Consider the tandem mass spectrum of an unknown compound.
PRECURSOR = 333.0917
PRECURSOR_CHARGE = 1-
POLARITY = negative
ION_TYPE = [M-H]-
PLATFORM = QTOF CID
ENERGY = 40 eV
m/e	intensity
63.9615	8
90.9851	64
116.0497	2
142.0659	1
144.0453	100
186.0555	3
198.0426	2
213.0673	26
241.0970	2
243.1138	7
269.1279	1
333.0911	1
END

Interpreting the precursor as [M-H]- gives M = 333.0917 + 1.0073, i.e. 334.0990 Da.
85 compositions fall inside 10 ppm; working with C16H18N2O4S (+0.7 ppm; RDBE 9).
Taking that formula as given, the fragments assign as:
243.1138 C14H15N2O2-, loss of C2H2O2S
213.0673 C12H9N2O2-, loss of C4H8O2S
186.0555 C11H8NO2-, loss of C5H9NO2S
144.0453 C9H6NO-, loss of C7H11NO3S
90.9851 C2H3O2S-, loss of C14H14N2O2
63.9615 O2S-, loss of C16H17N2O2
Substructure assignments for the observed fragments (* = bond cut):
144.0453 *c1cccc2ccc(O)nc12
Identity: 4-(2-hydroxyquinoline-8-carbonyl)-6-methyl-1lambda6,4-thiazepane-1,1-dione, C16H18N2O4S, structure C1C(C)CN(C(=O)c2cccc3ccc(O)nc23)CCS1(=O)=O.
